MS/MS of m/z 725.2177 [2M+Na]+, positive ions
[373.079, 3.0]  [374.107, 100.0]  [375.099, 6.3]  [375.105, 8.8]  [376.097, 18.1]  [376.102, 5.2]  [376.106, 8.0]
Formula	C17H19ClFN3O2
Instrument	Bruker timsTOF Pro 2
Collision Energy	40 eV
Ccs	250.2
